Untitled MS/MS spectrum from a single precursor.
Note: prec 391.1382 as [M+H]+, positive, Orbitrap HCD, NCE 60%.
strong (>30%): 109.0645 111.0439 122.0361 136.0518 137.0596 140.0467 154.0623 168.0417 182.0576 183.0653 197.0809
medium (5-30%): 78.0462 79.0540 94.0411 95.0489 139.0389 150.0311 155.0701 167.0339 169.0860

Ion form [M+H]+; neutral M computed as 391.1382 - 1.0073 = 390.1309.
5 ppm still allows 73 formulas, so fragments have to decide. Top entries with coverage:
C15H23ClN4O6 +0.8 ppm, 100%
C18H24F2O5S -0.8 ppm, 100%
C20H22O8 -1.4 ppm, 100%
Coverage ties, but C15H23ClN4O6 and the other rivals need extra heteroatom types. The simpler C20H22O8 is right (-1.4 ppm; RDBE 10).
Annotated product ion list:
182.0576 C9H10O4+, loss of C11H13O4
168.0417 C8H8O4+, loss of C12H15O4
154.0623 C8H10O3+, loss of C12H13O5
140.0467 C7H8O3+, loss of C13H15O5
137.0596 C8H9O2+, loss of C12H14O6
136.0518 C8H8O2+, loss of C12H15O6
109.0645 C7H9O+, loss of C13H14O7
Substructure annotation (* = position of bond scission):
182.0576 *Oc1c(*)cc(OC)c(OC)c1OC
168.0417 *Oc1c(*)cc(O)c(OC)c1OC
154.0623 *c1cc(O)c(OC)c(OC)c1*
Which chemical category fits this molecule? Phenylpropanoids and polyketides > Isoflavonoids > Furanoisoflavonoids
Taken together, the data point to COc1cc2c(c(OC)c1OC)OCC1c3cc(O)c(OC)c(OC)c3OC21 (C20H22O8).
